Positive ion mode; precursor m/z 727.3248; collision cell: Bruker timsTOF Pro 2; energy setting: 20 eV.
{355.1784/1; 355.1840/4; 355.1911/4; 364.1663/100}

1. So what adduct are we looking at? [2M+H]+
2. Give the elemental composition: C18H22FN3O4
3. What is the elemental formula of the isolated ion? C36H45F2N6O8+
